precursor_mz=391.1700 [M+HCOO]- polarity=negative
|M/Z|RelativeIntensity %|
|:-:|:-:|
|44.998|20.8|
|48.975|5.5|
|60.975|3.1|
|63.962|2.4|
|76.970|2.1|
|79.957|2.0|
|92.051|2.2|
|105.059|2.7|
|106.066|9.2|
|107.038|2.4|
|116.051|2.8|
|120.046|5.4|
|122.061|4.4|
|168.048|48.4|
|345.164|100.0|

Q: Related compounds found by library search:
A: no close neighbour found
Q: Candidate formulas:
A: C19H26N2O2S (+0.9 ppm), C12H26N8S2 (-1.1 ppm), C15H29ClF2O4 (-1.3 ppm); 29 CHNOPSFCl formulas within 5 ppm
Q: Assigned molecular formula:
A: C19H26N2O2S
Q: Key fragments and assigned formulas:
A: 345.164 C19H25N2O2S-; 168.048 C8H10NOS-; 122.061 C7H8NO-; 120.046 C7H6NO-; 106.066 C7H8N-; 60.975 CHOS-; 48.975 HOS-
Q: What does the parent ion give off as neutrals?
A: CH2O2 (formic acid from the adduct) to 345.164
Q: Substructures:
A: urea, benzene ring
Q: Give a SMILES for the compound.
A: C[S+]([O-])Cc1ccccc1NC(=O)NC1CC2CC1C1CCCC21
Q: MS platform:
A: Orbitrap ID-X
Q: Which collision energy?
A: NCE 15/20/60 merged
